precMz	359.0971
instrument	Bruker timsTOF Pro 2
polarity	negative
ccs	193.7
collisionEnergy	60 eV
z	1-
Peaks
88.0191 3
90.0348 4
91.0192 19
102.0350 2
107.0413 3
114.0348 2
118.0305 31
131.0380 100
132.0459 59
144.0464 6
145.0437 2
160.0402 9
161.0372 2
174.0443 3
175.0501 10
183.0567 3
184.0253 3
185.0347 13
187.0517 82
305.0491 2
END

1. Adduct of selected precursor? [M-H]-
2. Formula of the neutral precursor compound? C19H18ClFN2O2
3. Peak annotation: 187.0517 C10H7N2O2-; 175.0501 C9H7N2O2-; 160.0402 C9H6NO2-; 132.0459 C8H6NO-; 90.0348 C6H4N-
4. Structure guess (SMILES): CC(=O)Nc1cc(C(=O)NCC2(c3cccc(Cl)c3)CC2)ccc1F
5. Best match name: N-{[1-(3-chlorophenyl)cyclopropyl]methyl}-3-acetamido-4-fluorobenzamide
